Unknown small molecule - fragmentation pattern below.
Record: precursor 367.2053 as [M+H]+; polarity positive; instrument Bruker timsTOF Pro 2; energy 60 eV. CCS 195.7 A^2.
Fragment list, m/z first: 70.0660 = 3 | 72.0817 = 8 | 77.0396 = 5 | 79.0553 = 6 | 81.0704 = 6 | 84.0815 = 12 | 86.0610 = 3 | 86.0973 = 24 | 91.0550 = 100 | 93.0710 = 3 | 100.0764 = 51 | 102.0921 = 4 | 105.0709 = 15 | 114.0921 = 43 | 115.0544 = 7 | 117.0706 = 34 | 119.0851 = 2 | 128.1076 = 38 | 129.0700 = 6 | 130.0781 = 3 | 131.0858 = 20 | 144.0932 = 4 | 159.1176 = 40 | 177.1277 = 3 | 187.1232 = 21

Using [M+H]+, the arithmetic 367.2053 - 1.0073 gives 366.1980 Da for M.
Taking C19H30N2O3S from the 48 candidates at 10 ppm (+0.8 ppm error, RDBE 6).
My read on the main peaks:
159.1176 C12H15+, loss of C7H16N2O3S
128.1076 C7H14NO+, loss of C12H17NO2S
117.0706 C9H9+, loss of C10H22N2O3S
114.0921 C6H12NO+, loss of C13H19NO2S
100.0764 C5H10NO+, loss of C14H21NO2S
91.0550 C7H7+, loss of C12H24N2O3S; benzyl/tropylium
86.0973 C5H12N+, loss of C14H19NO3S
Fragment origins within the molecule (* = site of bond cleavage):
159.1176 *c1ccc(C2CCCCC2)cc1
128.1076 *CCN1CCCOCC1
114.0921 *CN1CCCOCC1
100.0764 *N1CCCOCC1
Compound: O=S(=O)(NCCN1CCCOCC1)c1ccc(C2CCCCC2)cc1; Formula: C19H30N2O3S
